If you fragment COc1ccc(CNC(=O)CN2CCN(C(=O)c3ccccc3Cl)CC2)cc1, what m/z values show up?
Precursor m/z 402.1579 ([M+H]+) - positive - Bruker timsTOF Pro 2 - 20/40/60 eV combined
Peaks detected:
strong (>30%): 121.066 [C8H9O+] | medium (5-30%): 138.995 [C7H4ClO+]; 402.159 [C21H25ClN3O3+]; 237.079 [C12H14ClN2O+] | weak (<5%): 77.039 [C6H5+]; 91.055 [C7H7+]
Collision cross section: 207.4
